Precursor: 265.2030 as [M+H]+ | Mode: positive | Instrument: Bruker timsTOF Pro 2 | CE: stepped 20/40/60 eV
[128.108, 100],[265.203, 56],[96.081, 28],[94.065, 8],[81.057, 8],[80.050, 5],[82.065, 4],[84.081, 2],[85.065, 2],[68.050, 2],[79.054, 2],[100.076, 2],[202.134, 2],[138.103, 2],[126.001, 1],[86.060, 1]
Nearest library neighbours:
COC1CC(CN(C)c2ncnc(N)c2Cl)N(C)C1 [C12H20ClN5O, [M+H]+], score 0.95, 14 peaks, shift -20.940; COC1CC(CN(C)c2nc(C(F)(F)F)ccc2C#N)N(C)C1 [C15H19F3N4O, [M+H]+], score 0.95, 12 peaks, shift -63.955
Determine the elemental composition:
C14H24N4O
Top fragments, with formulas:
128.108 C7H14NO+; 96.081 C6H10N+; 94.065 C6H8N+; 81.057 C5H7N+; 80.050 C5H6N+
Propose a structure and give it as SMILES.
COC1CC(CN(C)c2nc(C)cc(C)n2)N(C)C1
